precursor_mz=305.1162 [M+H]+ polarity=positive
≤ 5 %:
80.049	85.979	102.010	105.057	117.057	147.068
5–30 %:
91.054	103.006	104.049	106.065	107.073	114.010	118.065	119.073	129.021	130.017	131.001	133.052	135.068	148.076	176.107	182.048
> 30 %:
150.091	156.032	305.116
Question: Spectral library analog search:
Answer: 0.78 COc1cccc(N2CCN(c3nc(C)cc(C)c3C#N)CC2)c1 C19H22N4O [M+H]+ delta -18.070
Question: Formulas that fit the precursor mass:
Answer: C15H17ClN4O (-0.5 ppm), C12H18ClFN4O2 (-4.3 ppm), C12H23ClF2O2S (+4.6 ppm); 27 CHNOPSFCl formulas within 5 ppm
Question: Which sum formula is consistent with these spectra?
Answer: C15H17ClN4O
Question: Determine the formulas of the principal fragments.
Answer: 182.048 C8H9ClN3+, 156.032 C6H7ClN3+, 150.091 C9H12NO+, 148.076 C9H10NO+, 118.065 C8H8N+
Question: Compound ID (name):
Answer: 5-chloro-2-[4-(3-methoxyphenyl)piperazin-1-yl]pyrimidine
Question: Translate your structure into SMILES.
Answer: COc1cccc(N2CCN(c3ncc(Cl)cn3)CC2)c1
Question: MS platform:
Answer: Orbitrap ID-X, MSn scans merged into one pseudo-MS2
Question: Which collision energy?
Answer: merged NCE 20/40/45/60
